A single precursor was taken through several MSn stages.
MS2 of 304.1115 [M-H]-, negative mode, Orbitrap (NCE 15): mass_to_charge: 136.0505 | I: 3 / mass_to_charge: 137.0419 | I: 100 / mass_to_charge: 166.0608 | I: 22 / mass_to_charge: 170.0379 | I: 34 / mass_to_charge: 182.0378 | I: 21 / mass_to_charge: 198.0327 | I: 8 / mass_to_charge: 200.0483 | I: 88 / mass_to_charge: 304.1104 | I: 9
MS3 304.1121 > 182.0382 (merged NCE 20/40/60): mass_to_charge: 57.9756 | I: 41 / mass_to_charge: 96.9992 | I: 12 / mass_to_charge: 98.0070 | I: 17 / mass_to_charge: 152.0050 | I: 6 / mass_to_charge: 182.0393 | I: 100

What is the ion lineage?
C15H18N3O2S- -(C8H10O)-> C7H8N3OS-
Q: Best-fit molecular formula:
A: C15H19N3O2S
Q: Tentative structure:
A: CNC(=O)Cn1c(CO)cnc1SCc1ccccc1C
